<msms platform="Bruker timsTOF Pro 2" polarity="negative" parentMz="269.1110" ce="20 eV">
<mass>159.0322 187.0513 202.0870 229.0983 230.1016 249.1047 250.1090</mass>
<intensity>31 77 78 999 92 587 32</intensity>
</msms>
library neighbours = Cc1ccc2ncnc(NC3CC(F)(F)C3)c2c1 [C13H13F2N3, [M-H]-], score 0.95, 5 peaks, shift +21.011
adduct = [M-H]-
formula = C13H16F2N2O2
fragments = 249.1047 C13H14FN2O2-, 229.0983 C13H13N2O2-, 202.0870 C12H12NO2-, 187.0513 C10H7N2O2-, 159.0322 C9H5NO2-
neutral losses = FH (hydrogen fluoride) to 249.1047
groups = amide, pyridine
smiles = CC(C)Oc1ccc(C(=O)NC2CC(F)(F)C2)cn1
name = N-(3,3-difluorocyclobutyl)-6-(propan-2-yloxy)pyridine-3-carboxamide
